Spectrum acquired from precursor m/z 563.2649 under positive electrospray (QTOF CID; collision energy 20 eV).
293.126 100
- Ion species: [2M+Na]+
- Assigned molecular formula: C16H18N2O2
- Identify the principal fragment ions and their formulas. 293.126 C16H18N2NaO2+
